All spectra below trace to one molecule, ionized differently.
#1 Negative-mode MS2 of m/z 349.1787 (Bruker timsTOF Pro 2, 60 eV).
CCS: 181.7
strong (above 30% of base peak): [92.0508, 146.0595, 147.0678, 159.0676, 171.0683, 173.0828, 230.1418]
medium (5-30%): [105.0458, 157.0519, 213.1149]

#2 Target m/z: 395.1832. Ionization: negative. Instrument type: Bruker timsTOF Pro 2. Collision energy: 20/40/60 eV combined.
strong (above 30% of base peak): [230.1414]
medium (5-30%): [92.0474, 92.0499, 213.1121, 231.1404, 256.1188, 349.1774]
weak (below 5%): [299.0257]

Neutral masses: 350.1860 from 349.1787 as [M-H]-, 350.1850 from 395.1832 as [M+HCOO]-.
formula: C19H22N6O
fragments: from the [M-H]- precursor, 230.1418 C12H16N5-, 173.0828 C9H9N4-, 171.0683 C9H7N4-, 159.0676 C8H7N4-, 146.0595 C9H8NO-
smiles: c1ccc(NC(=O)NC2CCN(c3nc(C)nc4[nH]ccc34)CC2)cc1
